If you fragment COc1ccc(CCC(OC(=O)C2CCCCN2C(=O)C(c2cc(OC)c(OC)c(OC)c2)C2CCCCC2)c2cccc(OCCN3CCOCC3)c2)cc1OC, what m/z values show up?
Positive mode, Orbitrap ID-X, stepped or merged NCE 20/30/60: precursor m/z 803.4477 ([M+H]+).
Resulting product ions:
# strong (above 30% of base peak)
384.217 [C23H30NO4+], 263.164 [C16H23O3+], 181.086 [C10H13O3+], 151.075 [C9H11O2+], 130.086 [C6H12NO2+], 114.091 [C6H12NO+]
# medium (5-30%)
420.239 [C23H34NO6+], 154.062 [C8H10O3+], 107.049 [C7H7O+], 95.085 [C7H11+], 84.080 [C5H10N+], 70.065 [C4H8N+]
# weak (below 5%)
177.090 [C11H13O2+]
